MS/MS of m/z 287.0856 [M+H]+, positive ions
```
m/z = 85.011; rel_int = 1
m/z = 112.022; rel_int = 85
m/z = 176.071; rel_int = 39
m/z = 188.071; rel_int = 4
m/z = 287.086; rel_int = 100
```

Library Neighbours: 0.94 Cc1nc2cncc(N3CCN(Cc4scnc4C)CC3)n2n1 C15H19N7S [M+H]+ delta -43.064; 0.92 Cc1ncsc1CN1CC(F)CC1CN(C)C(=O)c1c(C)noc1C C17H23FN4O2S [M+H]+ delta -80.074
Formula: C15H14N2O2S
Fragments: 188.071 C11H10NO2+, 176.071 C10H10NO2+, 112.022 C5H6NS+
Groups: methoxy, benzene ring, pyridine, thiazole
Name: 7-methoxy-4-[(5-methyl-1,3-thiazol-2-yl)methoxy]quinoline
Smiles: COc1ccc2c(OCc3ncc(C)s3)ccnc2c1
Instrument: Bruker timsTOF Pro 2
Collision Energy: 20 eV
Ccs: 162.8
